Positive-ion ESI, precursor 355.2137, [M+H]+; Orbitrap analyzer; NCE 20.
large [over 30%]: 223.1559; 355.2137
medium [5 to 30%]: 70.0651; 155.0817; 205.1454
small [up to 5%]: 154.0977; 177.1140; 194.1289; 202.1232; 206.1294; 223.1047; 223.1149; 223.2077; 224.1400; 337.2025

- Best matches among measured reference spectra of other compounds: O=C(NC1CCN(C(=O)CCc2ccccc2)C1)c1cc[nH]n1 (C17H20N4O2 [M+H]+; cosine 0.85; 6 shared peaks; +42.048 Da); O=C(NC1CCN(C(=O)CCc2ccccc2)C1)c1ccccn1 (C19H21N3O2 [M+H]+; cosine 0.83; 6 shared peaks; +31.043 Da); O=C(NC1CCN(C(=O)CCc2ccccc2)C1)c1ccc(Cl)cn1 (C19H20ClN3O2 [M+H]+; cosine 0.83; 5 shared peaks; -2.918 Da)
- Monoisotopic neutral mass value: 354.2056
- Assigned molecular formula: C20H26N4O2
- Calculated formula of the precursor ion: C20H27N4O2+
- Key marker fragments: 70.0651 = pyrrolinium (proline/pyrrolidine immonium)
- Substructures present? amide, benzene ring, pyrrolidine, imidazole
- Best-matching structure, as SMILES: CC(C)n1cnc(C(=O)NC2CCN(C(=O)CCc3ccccc3)C2)c1
